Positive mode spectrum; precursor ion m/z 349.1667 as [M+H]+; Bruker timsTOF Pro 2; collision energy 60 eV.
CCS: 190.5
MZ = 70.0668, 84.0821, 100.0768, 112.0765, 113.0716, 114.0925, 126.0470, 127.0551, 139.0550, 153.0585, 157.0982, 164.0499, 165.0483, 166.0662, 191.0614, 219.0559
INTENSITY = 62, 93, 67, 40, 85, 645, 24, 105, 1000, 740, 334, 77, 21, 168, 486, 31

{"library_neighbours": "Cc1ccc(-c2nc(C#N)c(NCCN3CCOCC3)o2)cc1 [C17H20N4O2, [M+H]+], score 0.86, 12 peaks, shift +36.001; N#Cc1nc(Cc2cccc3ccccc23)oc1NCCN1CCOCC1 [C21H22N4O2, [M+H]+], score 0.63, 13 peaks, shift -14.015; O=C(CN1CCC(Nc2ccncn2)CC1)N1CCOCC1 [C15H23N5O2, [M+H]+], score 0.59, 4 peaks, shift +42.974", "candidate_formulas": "C17H21FN4O3 (-1.0 ppm), C20H20N4O2 (+2.3 ppm), C17H26F2O3S (+6.8 ppm); 61 CHNOPSFCl formulas within 10 ppm", "formula": "C20H20N4O2", "groups": "tertiary amine; nitrile; benzene ring; morpholine", "smiles": "N#Cc1nc(-c2cccc3ccccc23)oc1NCCN1CCOCC1"}
